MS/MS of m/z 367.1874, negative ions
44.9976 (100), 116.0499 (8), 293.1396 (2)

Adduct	[M+HCOO]-
Neutral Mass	322.1893
Candidate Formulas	C17H26N2O4 (-0.2 ppm), C15H28F2N2OS (+0.5 ppm), C10H26N8O2S (-2.3 ppm), C11H27N6O3P (+3.0 ppm), C10H23FN8O3 (+4.6 ppm); 11 CHNOPSFCl formulas within 5 ppm
Formula	C17H26N2O4
Fragments	116.0499 C8H6N-
Rdbe	6
Smiles	C(O)CN(CC(O)COC)CC(O)Cn1ccc2ccccc21
Name	1-[(2-HYDROXY-3-METHOXYPROPYL)(2-HYDROXYETHYL)AMINO]-3-(1H-INDOL-1-YL)PROPAN-2-OL
Instrument	Orbitrap ID-X
Collision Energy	NCE 60
